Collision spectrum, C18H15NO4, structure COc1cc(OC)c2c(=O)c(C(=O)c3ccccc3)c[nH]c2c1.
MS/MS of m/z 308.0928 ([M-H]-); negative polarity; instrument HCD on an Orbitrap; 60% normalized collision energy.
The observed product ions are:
mz        Relative
-------------------
131.0368  3.0
159.0318  11.3
186.0187  22.4
188.0343  14.8
204.0293  4.6
210.0552  4.4
214.0136  3.8
222.0550  6.4
234.0550  16.2
235.0628  15.1
236.0707  9.7
249.0420  13.0
250.0499  35.6
262.0498  27.0
263.0577  12.5
264.0655  100.0
277.0369  25.5
278.0448  18.6
292.0605  56.3
293.0682  9.1
